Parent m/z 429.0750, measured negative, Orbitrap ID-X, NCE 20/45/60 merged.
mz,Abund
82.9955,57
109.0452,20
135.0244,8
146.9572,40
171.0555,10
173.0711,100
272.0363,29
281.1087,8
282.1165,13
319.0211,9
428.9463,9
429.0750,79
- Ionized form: [M-H]-
- Deduce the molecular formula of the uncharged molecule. C21H19FN2O3S2
- Suggested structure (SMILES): O=C(Cc1ccc(F)cc1)Nc1ccc2c(c1)N(S(=O)(=O)c1cccs1)CCC2
